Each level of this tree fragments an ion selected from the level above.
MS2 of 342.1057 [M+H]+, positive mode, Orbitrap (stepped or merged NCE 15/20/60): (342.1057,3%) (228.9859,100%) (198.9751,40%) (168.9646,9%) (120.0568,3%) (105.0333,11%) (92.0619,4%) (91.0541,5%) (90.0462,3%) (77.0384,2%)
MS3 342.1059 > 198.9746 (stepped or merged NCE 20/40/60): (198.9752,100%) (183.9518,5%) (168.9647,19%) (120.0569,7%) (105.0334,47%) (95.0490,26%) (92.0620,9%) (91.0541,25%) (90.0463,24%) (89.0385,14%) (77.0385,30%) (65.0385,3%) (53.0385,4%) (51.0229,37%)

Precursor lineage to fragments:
C16H25BrNO2+ -(C8H17NO)-> C8H8BrO+
{"formula": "C16H24BrNO2", "smiles": "COc1cc(OC)c(CNC2CCCCCC2)cc1Br"}
